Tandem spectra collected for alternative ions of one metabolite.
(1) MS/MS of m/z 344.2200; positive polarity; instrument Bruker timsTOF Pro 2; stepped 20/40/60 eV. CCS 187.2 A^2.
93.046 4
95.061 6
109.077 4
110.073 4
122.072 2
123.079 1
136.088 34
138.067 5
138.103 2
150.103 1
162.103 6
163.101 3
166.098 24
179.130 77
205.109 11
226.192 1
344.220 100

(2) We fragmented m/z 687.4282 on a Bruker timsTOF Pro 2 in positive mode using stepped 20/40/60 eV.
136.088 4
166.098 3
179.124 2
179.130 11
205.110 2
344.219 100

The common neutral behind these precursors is 343.2127 from 344.2200 as [M+H]+, 343.2105 from 687.4282 as [2M+H]+.
{"formula": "C17H25N7O", "fragments": "from the [M+H]+ precursor, 205.109 C10H13N4O+; 179.130 C9H15N4+; 166.098 C8H12N3O+; 136.088 C7H10N3+; 95.061 C5H7N2+", "smiles": "CCn1nc(C)c(NC(=O)N2CCN(c3ccnc(C)n3)CC2)c1C"}
